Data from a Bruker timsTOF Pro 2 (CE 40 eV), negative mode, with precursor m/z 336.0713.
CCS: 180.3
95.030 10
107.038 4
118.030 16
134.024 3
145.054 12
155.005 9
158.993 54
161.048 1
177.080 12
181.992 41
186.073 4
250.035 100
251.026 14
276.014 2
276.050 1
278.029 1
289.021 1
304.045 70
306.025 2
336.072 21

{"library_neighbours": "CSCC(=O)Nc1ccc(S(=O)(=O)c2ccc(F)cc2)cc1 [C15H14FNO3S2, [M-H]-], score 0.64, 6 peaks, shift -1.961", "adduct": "[M-H]-", "neutral_mass": "337.0784", "formula": "C16H16FNO4S", "precursor_ion": "C16H15FNO4S-", "fragments": "304.045 C15H11FNO3S-, 250.035 C12H9FNO2S-, 181.992 C7H4NO3S-, 158.993 C6H4FO2S-, 118.030 C7H4NO-", "neutral_losses": "CH4O (methanol) to 304.045", "smiles": "COC(C)C(=O)Nc1ccc(S(=O)(=O)c2ccc(F)cc2)cc1"}
